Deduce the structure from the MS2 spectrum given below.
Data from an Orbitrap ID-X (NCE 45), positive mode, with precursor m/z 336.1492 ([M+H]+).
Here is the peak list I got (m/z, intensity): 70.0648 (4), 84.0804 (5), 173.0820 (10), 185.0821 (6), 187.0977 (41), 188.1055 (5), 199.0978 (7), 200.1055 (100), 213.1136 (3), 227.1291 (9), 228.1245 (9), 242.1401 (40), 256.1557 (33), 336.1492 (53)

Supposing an [M+H]+ ion, M works out to 336.1492 - 1.0073 = 335.1419 Da.
Taking C15H21N5O2S from the 24 candidates at 5 ppm (+1.0 ppm error, RDBE 8).
So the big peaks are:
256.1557 C14H18N5+, loss of CH4O2S
242.1401 C13H16N5+, loss of C2H6O2S
200.1055 C11H12N4+, loss of C4H10NO2S
187.0977 C10H11N4+, loss of C5H11NO2S
173.0820 C9H9N4+, loss of C6H13NO2S
Structural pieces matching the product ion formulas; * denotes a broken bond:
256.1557 *N(C)C1CCN(c2nc(C)nc3cnccc23)CC1
Hit: N-methyl-N-(1-{2-methylpyrido[3,4-d]pyrimidin-4-yl}piperidin-4-yl)methanesulfonamide, C15H21N5O2S, Cc1nc(N2CCC(N(C)S(C)(=O)=O)CC2)c2ccncc2n1
